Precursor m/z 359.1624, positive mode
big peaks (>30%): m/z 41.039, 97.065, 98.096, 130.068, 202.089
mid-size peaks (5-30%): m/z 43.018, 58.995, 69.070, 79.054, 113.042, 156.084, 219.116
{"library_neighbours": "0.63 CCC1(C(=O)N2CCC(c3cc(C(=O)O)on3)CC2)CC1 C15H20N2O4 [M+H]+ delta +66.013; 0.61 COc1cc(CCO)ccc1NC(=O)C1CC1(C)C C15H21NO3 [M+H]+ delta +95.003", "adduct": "[M+H]+", "candidate_formulas": "C22H21F3O (+1.9 ppm), C15H29F2O3PS (+2.3 ppm), C19H23ClN4O (-2.6 ppm), C16H26N2O5S (-3.1 ppm), C14H25F3N2O3S (+3.7 ppm); 40 CHNOPSFCl formulas within 5 ppm", "formula": "C16H26N2O5S", "fragments": "202.089 C9H16NO2S+; 130.068 C6H12NS+; 98.096 C6H12N+; 97.065 C6H9O+; 41.039 C3H5+", "class": "Amino acids, peptides, and analogues", "groups": "carboxylic acid, amide, primary amine, thioether", "smiles": "CC1(C)CC1C(=O)NC(=CCCCCSCC(N)C(=O)O)C(=O)O", "name": "Cilastatin", "instrument": "Orbitrap ID-X, MSn scans merged into one pseudo-MS2", "collision_energy": "NCE 20/30/40/60 merged"}
